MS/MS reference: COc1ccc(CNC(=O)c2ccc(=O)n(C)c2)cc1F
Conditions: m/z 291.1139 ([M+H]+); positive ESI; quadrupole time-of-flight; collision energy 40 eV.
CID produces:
# MAJOR (>30%)
136.0401,139.0559
# MODERATE (5-30%)
95.0131,105.0337,109.0523,110.0603,138.0555,153.0663,154.0674,165.0666,167.0824,291.1143
# MINOR (<5%)
77.0389,80.0490,81.0572,84.0445,108.0449,135.0563,150.0435,152.0573
CCS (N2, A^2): 176.8
